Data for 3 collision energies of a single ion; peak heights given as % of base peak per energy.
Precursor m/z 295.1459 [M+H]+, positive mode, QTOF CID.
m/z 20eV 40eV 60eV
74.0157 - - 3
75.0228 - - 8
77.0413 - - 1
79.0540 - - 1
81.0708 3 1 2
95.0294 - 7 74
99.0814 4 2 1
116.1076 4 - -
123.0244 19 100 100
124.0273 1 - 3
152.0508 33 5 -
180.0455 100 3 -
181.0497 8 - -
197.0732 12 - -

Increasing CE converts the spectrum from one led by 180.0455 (C9H7FNO2+) to one led by 123.0244 (C7H4FO+).
FRAGMENTS	197.0732 C9H10FN2O2+, 180.0455 C9H7FNO2+, 152.0508 C8H7FNO+, 123.0244 C7H4FO+, 95.0294 C6H4F+
FORMULA	C15H19FN2O3
SMILES	CC1(NC(=O)CNC(=O)c2cccc(F)c2)CCOCC1
